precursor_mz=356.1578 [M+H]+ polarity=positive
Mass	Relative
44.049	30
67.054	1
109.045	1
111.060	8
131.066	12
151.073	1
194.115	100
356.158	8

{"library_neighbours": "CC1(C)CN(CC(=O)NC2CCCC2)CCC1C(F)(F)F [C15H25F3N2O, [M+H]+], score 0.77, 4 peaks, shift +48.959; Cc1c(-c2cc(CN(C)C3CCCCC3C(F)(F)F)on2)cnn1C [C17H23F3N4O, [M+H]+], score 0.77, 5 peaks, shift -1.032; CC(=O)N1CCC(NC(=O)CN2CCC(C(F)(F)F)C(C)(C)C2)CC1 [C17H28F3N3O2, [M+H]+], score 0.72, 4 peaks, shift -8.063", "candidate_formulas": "C15H17N9O2 (0.0 ppm), C17H20F3N3O2 (-0.7 ppm), C12H23F6N3S (-3.3 ppm), C10H17F4N9O (+3.7 ppm), C13H22N7O3P (-4.6 ppm); 30 CHNOPSFCl formulas within 5 ppm", "formula": "C17H20F3N3O2", "precursor_ion": "C17H21F3N3O2+", "smiles": "CN(Cc1nnc(-c2ccccc2O)o1)C1CCC(C(F)(F)F)CC1", "instrument": "Orbitrap ID-X", "collision_energy": "stepped or merged NCE 15/20/60"}
